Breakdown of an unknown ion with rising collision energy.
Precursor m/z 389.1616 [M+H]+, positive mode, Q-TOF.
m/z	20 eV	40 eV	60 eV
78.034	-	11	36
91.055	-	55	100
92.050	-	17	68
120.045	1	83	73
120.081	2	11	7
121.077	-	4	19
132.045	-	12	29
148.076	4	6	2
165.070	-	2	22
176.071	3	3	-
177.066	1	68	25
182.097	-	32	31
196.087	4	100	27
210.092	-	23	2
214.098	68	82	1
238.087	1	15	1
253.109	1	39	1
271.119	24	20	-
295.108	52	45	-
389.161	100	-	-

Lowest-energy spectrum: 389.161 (C22H21N4O3+) on top. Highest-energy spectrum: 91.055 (C7H7+) on top.
1. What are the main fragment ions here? 295.108 C17H15N2O3+; 271.119 C14H15N4O2+; 253.109 C14H13N4O+; 214.098 C12H12N3O+; 196.087 C12H10N3+; 177.066 C9H9N2O2+; 132.045 C8H6NO+; 121.077 C7H9N2+
2. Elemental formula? C22H20N4O3
3. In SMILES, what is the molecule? O=C(Cc1ccccc1)NCC(=O)Nc1cccc(C(=O)Nc2ccccn2)c1
4. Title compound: 3-[2-(2-phenylacetamido)acetamido]-N-(pyridin-2-yl)benzamide
